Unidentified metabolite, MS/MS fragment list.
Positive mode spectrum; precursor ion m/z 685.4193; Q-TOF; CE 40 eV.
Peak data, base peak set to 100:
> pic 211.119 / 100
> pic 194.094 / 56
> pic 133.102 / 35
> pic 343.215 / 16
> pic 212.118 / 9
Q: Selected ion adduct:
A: [2M+H]+
Q: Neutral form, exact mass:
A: 342.2056
Q: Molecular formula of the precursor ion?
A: C38H53N8O4+
Q: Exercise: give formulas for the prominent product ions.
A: 343.215 C19H27N4O2+, 211.119 C9H15N4O2+, 194.094 C9H12N3O2+, 133.102 C10H13+
Q: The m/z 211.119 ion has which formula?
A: C9H15N4O2+
Q: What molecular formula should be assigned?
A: C19H26N4O2
Q: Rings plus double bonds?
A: 9
Q: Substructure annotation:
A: urea; benzene ring; piperidine
Q: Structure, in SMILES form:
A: C(=O)(NC(C)c1cc(C)cc(C)c1)N1CCC(c2nc(C)no2)CC1
